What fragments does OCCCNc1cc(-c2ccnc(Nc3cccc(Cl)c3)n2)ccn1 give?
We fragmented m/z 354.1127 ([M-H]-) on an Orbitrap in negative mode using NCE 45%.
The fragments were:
151.007(7)|254.048(6)|260.093(14) [C15H10N5-]|269.059(11)|295.062(13)|296.069(100) [C15H11ClN5-]|308.070(15) [C16H11ClN5-]|354.111(32) [C18H17ClN5O-]
